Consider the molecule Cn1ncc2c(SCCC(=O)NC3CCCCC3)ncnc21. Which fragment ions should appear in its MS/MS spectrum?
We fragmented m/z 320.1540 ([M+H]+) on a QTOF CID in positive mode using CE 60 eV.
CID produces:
strong (30-100%):
167.039 [C6H7N4S+],133.051 [C6H5N4+],83.085 [C6H11+],72.044 [C3H6NO+]
medium (5-30%):
123.002,108.055
weak (0-5%):
140.028,106.040,95.990 [C4H2NS+],78.033 [C5H4N+]
